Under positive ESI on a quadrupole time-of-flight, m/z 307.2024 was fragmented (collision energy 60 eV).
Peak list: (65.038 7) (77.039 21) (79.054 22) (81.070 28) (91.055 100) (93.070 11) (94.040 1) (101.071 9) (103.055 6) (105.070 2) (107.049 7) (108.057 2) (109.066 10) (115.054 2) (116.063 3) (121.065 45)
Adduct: [M+H]+
Neutral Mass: 306.1943
Precursor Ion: C17H27N2O3+
Fragments: 121.065 C8H9O+; 91.055 C7H7+; 81.070 C6H9+; 79.054 C6H7+; 77.039 C6H5+
Diagnostic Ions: 77.039 = phenyl
Formula: C17H26N2O3
Rdbe: 6
Groups: alcohol; urea; benzene ring
Smiles: Cc1cccc(OCC(C)NC(=O)NC2CCC(O)CC2)c1
